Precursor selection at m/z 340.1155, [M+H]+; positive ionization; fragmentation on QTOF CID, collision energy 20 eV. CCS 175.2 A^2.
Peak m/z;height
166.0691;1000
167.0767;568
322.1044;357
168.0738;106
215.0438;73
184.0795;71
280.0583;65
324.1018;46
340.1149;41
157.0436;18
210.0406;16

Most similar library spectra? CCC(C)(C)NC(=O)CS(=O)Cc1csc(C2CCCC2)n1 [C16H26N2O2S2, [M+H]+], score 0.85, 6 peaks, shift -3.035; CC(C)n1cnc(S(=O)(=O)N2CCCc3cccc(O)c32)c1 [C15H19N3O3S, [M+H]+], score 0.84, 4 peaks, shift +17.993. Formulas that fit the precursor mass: C15H21N3O2S2 (+2.1 ppm), C11H21N3O7S (-5.3 ppm), C11H19ClFN5O4 (-8.1 ppm); 71 CHNOPSFCl formulas within 10 ppm. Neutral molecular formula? C15H21N3O2S2. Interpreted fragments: 322.1044 C15H20N3OS2+, 280.0583 C12H14N3OS2+, 215.0438 C9H13NOS2+, 167.0767 C9H13NS+, 166.0691 C9H12NS+. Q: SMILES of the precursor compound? CC(C)c1noc(CS(=O)Cc2csc(C3CCCC3)n2)n1. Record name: 5-{[(2-cyclopentyl-1,3-thiazol-4-yl)methanesulfinyl]methyl}-3-(propan-2-yl)-1,2,4-oxadiazole.
